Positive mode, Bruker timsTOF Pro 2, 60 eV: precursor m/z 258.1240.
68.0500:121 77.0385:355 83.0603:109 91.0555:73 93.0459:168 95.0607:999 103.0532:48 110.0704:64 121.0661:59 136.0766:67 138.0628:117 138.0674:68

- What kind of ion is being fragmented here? [M+H]+
- What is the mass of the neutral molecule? 257.1164
- Formulas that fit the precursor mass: C6H17ClFN7O (0.0 ppm), C14H15N3O2 (+1.2 ppm), C12H20NO3P (-5.3 ppm), C13H20ClNO2 (-6.0 ppm), C9H21FNO4P (-9.7 ppm); 17 CHNOPSFCl formulas within 10 ppm
- Which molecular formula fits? C14H15N3O2
- What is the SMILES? Cc1cnc(C(=O)NC2CCCc3occc32)cn1
